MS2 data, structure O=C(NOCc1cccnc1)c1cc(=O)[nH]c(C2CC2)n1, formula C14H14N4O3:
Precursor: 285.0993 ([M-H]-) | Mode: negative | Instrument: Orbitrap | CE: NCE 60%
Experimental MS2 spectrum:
41.998 30 CNO-
65.998 17
66.034 36
134.048 5 C7H6N2O-
135.056 100 C7H7N2O-
151.051 10 C7H7N2O2-
163.051 12 C8H7N2O2-
